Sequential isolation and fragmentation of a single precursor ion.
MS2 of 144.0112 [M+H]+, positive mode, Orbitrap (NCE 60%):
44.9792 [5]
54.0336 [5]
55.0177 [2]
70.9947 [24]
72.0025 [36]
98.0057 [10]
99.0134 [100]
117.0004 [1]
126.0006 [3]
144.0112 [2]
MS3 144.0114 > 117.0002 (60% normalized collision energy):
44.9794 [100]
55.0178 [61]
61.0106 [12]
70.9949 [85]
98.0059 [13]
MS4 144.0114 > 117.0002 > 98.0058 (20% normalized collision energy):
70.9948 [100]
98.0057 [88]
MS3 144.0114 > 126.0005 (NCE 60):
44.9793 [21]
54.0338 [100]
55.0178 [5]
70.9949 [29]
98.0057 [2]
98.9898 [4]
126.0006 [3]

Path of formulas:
C5H6NO2S+ -(CHN)-> C4H5O2S+
C5H6NO2S+ -(H2O)-> C5H4NOS+
State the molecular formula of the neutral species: C5H5NO2S. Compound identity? 2-(Thiazol-5-yl)acetic acid. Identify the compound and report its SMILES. O=C(O)Cc1cncs1.
